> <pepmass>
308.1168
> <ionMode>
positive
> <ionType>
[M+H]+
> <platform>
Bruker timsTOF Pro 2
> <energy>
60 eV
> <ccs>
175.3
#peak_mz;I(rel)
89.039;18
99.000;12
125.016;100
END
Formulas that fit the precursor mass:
C10H15F2N5O4 (+1.0 ppm), C15H18ClN3O2 (+2.5 ppm), C10H18FN5O3S (-6.2 ppm), C10H18ClF4N3O (+6.7 ppm), C10H16ClF2N7 (-9.3 ppm); 42 CHNOPSFCl formulas within 10 ppm
Which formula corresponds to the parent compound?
C15H18ClN3O2
Diagnostic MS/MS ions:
125.016 = chlorobenzyl
Annotated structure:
Cn1cc(OC2CN(Cc3cccc(Cl)c3)CC2O)cn1
